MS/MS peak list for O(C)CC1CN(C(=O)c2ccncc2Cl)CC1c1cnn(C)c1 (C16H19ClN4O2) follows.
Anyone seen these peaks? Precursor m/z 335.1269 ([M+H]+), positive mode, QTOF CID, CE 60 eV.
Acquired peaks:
76.018 = 14.2 (C5H2N+);
77.039 = 5.2;
78.034 = 9.5 (C5H4N+);
84.984 = 52.7;
94.065 = 5.8 (C6H8N+);
95.061 = 20.3 (C5H7N2+);
111.995 = 100.0 (C5H3ClN+);
114.011 = 29.9 (C5H5ClN+);
131.061 = 5.6 (C8H7N2+);
132.068 = 4.7 (C8H8N2+);
133.076 = 4.5 (C8H9N2+);
139.991 = 45.2 (C6H3ClNO+)
CCS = 177.8
